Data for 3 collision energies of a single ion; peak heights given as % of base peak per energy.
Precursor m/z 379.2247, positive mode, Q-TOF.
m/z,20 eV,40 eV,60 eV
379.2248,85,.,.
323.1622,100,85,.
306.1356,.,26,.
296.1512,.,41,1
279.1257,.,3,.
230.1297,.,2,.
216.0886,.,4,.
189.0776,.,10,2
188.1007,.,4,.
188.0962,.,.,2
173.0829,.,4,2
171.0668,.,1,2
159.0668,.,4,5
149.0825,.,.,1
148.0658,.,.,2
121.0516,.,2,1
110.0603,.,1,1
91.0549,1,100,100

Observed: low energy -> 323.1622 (C17H19N6O+) base peak; high energy -> 91.0549 (C7H7+) base peak.
Anyone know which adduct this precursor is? [M+H]+. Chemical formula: C21H26N6O. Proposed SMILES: CC(C)(C)n1ncc2c(NCC3CC(=O)N(Cc4ccccc4)C3)ncnc21.
